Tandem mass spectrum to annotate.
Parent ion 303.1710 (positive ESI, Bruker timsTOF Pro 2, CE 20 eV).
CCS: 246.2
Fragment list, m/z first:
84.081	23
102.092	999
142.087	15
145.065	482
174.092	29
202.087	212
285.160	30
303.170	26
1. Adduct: [M+H]+
2. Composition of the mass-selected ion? C17H23N2O3+
3. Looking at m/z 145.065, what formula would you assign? C10H9O+
4. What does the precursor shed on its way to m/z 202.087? C5H11NO
5. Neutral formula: C17H22N2O3
6. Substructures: amide, alcohol, benzene ring, pyrrolidine
7. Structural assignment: O=C(NCC(=O)N1CCC(CO)C1)c1ccc2c(c1)CCC2
8. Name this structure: N-{2-[3-(hydroxymethyl)pyrrolidin-1-yl]-2-oxoethyl}-2,3-dihydro-1H-indene-5-carboxamide
